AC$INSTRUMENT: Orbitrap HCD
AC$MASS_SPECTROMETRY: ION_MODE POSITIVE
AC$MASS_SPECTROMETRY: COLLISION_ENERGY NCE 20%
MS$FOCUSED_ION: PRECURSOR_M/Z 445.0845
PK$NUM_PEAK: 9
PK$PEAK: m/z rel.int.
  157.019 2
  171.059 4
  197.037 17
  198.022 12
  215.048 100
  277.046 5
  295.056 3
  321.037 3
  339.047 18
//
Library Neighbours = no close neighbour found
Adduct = [M+NH4]+
Formula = C16H17N3O7S2
Smiles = O(C)C1(NC(=O)Cc2cccs2)C(=O)N2C(C(=O)O)=C(COC(N)=O)CSC21
Name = cefoxitin
